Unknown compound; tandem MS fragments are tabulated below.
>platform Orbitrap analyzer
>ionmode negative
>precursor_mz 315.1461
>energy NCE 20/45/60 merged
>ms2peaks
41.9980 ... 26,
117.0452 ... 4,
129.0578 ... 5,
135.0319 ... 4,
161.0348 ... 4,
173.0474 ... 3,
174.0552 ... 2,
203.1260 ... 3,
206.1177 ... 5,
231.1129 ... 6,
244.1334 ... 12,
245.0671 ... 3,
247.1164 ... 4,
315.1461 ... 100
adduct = [M-H]-
formula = C16H20N4O3
groups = ester; aniline nitrogen; benzene ring
smiles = CCCCCOC(=O)c1ccc(Nc2nc(=O)[nH]nc2C)cc1
